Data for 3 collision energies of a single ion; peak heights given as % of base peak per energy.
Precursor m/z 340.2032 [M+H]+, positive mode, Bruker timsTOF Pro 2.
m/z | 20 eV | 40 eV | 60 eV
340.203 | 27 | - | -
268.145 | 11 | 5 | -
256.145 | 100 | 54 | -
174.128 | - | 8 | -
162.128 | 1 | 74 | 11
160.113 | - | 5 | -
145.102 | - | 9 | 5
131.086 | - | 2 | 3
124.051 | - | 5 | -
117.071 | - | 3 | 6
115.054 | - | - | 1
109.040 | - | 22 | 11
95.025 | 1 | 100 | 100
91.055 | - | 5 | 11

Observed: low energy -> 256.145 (C15H18N3O+) base peak; high energy -> 95.025 (C4H3N2O+) base peak.
Question: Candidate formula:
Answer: C20H25N3O2
Question: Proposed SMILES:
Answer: O=C(c1ccnn1C1CCOCC1)N1CCC(Cc2ccccc2)C1
